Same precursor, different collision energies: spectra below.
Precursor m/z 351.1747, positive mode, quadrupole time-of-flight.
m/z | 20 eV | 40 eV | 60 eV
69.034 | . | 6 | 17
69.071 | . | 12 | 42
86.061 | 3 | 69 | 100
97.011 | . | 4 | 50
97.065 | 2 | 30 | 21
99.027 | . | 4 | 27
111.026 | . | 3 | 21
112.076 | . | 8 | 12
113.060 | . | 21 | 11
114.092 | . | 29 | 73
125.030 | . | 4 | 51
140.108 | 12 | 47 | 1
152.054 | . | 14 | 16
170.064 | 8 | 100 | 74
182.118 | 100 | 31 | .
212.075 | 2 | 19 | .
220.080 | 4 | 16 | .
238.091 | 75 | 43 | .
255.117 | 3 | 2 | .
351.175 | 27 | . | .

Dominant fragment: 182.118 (C10H16NO2+) at low energy, 86.061 (C4H8NO+) at high energy.
adduct: [M+H]+
fragments: 238.091 C12H16NO2S+; 220.080 C12H14NOS+; 212.075 C10H14NO2S+; 182.118 C10H16NO2+; 170.064 C8H12NOS+; 152.054 C8H10NS+; 140.108 C8H14NO+; 125.030 C6H7NS+
formula: C18H26N2O3S
smiles: c1csc(C2CN(C(=O)CC(C)NC(=O)C3CCCC3)CCO2)c1
name: N-{4-oxo-4-[2-(thiophen-2-yl)morpholin-4-yl]butan-2-yl}cyclopentanecarboxamide
